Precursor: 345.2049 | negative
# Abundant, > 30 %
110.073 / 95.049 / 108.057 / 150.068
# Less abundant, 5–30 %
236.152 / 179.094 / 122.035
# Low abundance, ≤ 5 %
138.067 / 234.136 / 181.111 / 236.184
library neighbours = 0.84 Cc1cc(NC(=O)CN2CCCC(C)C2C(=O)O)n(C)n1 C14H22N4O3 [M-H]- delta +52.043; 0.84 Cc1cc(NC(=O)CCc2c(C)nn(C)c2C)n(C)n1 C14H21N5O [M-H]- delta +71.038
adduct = [M-H]-
neutral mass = 346.2117
formula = C17H26N6O2
smiles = Cc1cc(NC(=O)CN2CCN(Cc3c(C)noc3C)CC2)n(C)n1
instrument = Bruker timsTOF Pro 2
collision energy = 60 eV
ccs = 191.7
